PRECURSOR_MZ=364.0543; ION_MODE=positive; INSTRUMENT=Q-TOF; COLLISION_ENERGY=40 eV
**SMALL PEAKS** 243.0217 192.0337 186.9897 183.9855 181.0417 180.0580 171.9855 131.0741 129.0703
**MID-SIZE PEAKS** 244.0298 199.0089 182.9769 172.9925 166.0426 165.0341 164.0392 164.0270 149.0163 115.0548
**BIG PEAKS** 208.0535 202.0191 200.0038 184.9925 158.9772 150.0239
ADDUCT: [M+H]+
NEUTRAL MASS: 363.0463
PRECURSOR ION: C15H20Cl2NO3S+
FRAGMENTS: 208.0535 C11H11ClNO+; 200.0038 C9H8Cl2N+; 184.9925 C9H7Cl2+; 158.9772 C7H5Cl2+; 150.0239 C4H8NO3S+
FORMULA: C15H19Cl2NO3S
RDBE: 6
GROUPS: amide; benzene ring; aryl chloride
NAME: N-[(1R,2S)-2-(2,4-dichlorophenyl)cyclopropyl]-2-(2-methylpropane-2-sulfonyl)acetamide
SMILES: CC(C)(C)S(=O)(=O)CC(=O)NC1CC1c1ccc(Cl)cc1Cl
